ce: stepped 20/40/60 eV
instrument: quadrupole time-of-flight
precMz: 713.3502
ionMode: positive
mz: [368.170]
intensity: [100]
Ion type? [2M+Na]+
Give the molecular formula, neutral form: C17H23N5O3
Exercise: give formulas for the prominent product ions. 368.170 C17H23N5NaO3+
